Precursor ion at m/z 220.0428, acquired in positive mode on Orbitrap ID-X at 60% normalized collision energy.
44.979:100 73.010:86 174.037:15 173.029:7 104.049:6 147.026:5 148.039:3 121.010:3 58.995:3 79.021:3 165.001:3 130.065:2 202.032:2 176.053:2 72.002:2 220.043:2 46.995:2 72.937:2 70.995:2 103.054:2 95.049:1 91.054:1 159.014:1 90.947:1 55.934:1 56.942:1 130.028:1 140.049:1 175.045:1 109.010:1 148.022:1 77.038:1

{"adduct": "[M+H]+", "formula": "C11H9NO2S", "rdbe": "8", "groups": "carboxylic acid; benzene ring; thiazole", "smiles": "Cc1cnc(-c2cccc(C(=O)O)c2)s1", "name": "3-(5-methyl-1,3-thiazol-2-yl)benzoic acid"}
